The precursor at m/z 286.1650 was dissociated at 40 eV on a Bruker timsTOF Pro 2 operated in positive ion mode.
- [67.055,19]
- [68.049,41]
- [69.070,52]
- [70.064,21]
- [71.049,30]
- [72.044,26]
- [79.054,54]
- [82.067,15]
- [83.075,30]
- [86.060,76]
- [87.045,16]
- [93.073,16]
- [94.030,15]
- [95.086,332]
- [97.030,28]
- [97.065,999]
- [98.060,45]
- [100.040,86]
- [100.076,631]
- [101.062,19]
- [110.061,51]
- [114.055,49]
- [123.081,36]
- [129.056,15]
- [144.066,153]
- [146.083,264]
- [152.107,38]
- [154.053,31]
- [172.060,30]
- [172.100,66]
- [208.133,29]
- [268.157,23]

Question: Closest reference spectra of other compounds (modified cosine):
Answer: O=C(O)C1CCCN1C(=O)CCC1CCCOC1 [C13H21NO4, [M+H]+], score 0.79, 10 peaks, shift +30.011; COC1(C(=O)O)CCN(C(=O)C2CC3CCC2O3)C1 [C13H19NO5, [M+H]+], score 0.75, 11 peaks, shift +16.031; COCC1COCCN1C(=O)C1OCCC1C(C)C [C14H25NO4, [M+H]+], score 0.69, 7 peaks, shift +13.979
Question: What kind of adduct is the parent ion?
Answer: [M+H]+
Question: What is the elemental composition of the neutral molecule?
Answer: C14H23NO5
Question: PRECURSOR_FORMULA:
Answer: C14H24NO5+
Question: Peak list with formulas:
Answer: 146.083 C6H12NO3+; 144.066 C6H10NO3+; 100.076 C5H10NO+; 100.040 C4H6NO2+; 97.065 C6H9O+; 95.086 C7H11+; 86.060 C4H8NO+; 79.054 C6H7+
Question: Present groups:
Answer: carboxylic acid; amide; methoxy; pyrrolidine
Question: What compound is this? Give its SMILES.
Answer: O=C(O)C1(OC)CCN(C(=O)C2C(C)OC(C)C2C)C1
